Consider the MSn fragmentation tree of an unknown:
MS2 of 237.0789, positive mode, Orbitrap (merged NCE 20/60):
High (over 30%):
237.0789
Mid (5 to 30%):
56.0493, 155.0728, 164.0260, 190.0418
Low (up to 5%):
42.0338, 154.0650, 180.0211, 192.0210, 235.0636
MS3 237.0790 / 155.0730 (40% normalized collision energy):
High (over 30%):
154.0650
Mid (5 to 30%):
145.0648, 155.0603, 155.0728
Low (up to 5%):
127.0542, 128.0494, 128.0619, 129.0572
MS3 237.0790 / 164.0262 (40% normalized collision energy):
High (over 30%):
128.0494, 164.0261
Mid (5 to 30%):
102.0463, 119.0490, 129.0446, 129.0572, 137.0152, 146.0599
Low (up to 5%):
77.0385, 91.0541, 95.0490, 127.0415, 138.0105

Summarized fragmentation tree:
C12H14ClN2O+, minus CH5ClNO gives C11H9N+
C12H14ClN2O+, minus C3H7NO gives C9H7ClN+
ADDUCT	[M+H]+
FORMULA	C12H13ClN2O
SMILES	O=C1Nc2cc(Cl)ccc2C12CCNCC2
